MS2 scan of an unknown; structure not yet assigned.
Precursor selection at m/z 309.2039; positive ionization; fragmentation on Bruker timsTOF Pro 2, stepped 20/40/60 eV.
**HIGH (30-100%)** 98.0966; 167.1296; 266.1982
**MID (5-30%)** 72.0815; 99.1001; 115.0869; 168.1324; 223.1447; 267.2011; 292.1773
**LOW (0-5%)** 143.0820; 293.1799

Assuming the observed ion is [M+H]+, M is 309.2039 - 1.0073 = 308.1966 Da.
How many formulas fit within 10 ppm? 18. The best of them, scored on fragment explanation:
C14H24N6O2 +1.8 ppm, 93%
C12H23F3N6 +9.7 ppm, 79%
C9H22F2N10 -10.0 ppm, 78%
m/z 266.1982: C13H24N5O+ (C14H24N6O2); unassigned (C12H23F3N6).
Formula C14H24N6O2 matches the most product ion signal (+1.8 ppm, 6 rings plus double bonds).
So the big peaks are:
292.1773 C14H22N5O2+, loss of ammonia (H3N)
266.1982 C13H24N5O+, loss of isocyanic acid (CHNO)
223.1447 C12H19N2O2+, loss of C2H6N4
167.1296 C8H15N4+, loss of C6H10N2O2
115.0869 C5H11N2O+, loss of C9H14N4O
98.0966 C6H12N+, loss of C8H13N5O2
72.0815 C4H10N+, loss of C10H15N5O2
Fragment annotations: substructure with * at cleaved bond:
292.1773 *C(=O)NC(CCC)C(=O)N1CCC(Cn2cncn2)CC1
266.1982 *NC(CCC)C(=O)N1CCC(Cn2cncn2)CC1
223.1447 *CC1CCN(C(=O)C(CCC)NC(*)=O)CC1
167.1296 *N1CCC(Cn2cncn2)CC1
Here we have [(2R)-1-oxo-1-{4-[(1H-1,2,4-triazol-1-yl)methyl]piperidin-1-yl}pentan-2-yl]urea, C14H24N6O2, whose SMILES is CCCC(NC(N)=O)C(=O)N1CCC(Cn2cncn2)CC1.
